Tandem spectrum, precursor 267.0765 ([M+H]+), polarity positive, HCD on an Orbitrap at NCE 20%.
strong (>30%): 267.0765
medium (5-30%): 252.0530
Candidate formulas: C15H10N2O3 (+0.3 ppm), C7H11F5N2O3 (+0.9 ppm), C9H15ClF4O2 (-1.7 ppm), C8H10N8OS (-2.3 ppm); 16 CHNOPSFCl formulas within 5 ppm
Predicted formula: C15H10N2O3
Which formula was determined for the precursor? C15H11N2O3+
What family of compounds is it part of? Alkaloids and derivatives / Indolonaphthyridine alkaloids
From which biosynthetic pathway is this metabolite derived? Alkaloids; Tryptophan alkaloids; Carboline alkaloids
Give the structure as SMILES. COc1c(O)c(=O)n2c3ccccc3c3ccnc1c32
Compound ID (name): Nigakinone
